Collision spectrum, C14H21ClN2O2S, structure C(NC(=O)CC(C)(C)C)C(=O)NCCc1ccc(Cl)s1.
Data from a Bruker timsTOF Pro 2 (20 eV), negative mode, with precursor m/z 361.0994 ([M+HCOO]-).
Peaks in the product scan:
171.113 100 C8H15N2O2-
279.118 6 C14H19N2O2S-
315.094 76 C14H20ClN2O2S-
Ion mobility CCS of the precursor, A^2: 186.8
